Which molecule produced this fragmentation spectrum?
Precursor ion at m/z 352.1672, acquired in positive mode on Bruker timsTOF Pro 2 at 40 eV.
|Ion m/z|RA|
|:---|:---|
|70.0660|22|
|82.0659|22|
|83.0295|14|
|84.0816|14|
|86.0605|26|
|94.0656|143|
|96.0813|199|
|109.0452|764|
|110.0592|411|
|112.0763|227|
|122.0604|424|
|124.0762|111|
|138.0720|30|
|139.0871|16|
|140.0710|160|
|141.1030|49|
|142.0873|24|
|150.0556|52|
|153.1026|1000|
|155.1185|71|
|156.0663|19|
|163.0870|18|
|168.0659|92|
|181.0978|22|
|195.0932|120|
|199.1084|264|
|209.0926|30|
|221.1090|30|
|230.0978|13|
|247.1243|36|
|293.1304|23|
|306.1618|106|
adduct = [M+H]+
formula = C17H22FN3O4
name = (2S,5S)-1-({[(4-fluorophenyl)methyl]carbamoyl}methyl)-5-(methylcarbamoyl)piperidine-2-carboxylic acid
smiles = CNC(=O)C1CCC(C(=O)O)N(CC(=O)NCc2ccc(F)cc2)C1
